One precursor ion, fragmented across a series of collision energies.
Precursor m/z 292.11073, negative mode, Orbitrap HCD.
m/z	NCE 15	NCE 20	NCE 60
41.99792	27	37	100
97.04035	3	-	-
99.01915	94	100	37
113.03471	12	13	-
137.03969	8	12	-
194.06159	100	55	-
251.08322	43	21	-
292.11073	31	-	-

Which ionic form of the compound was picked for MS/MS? [M-H]-
Fragmentation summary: 41.99792 CNO-
Which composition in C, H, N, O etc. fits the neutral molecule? C14H16FN3O3
Molecular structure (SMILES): Cc1nocc1NC(=O)NCC(C)(O)c1ccc(F)cc1
